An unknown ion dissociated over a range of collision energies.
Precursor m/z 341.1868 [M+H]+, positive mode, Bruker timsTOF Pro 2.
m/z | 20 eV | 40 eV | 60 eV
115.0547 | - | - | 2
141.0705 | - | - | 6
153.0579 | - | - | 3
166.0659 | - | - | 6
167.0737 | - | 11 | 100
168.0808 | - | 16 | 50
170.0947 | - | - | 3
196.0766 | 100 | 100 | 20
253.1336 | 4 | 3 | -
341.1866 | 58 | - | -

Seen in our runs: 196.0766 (C13H10NO+) tops the low-energy scan, 167.0737 (C12H9N+) tops the high-energy scan.
Formula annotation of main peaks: 196.0766 C13H10NO+, 168.0808 C12H10N+, 167.0737 C12H9N+. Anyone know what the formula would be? C20H24N2O3. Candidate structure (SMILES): Cc1c(C(=O)NC(C)COC2CCOC2)cccc1-c1ccccn1. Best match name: 2-methyl-N-[1-(oxolan-3-yloxy)propan-2-yl]-3-(pyridin-2-yl)benzamide.
